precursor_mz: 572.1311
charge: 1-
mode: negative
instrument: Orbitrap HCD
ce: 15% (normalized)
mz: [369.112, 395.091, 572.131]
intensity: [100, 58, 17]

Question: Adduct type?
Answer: [M-H]-
Question: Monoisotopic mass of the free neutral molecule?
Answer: 573.1406
Question: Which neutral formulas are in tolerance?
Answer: C29H27Cl2F2N3O3 (-2.4 ppm), C25H22F3N7O4S (-3.9 ppm), C17H26ClF6N7O4S (+4.2 ppm); 342 CHNOPSFCl formulas within 5 ppm
Question: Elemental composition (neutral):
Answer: C25H22F3N7O4S
Question: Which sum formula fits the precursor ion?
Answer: C25H21F3N7O4S-
Question: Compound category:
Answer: Amines
Question: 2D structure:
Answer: CN(c1ccc(NC(=O)Nc2ccc(OC(F)(F)F)cc2)cc1)c1ccnc(Nc2cccc(S(N)(=O)=O)c2)n1
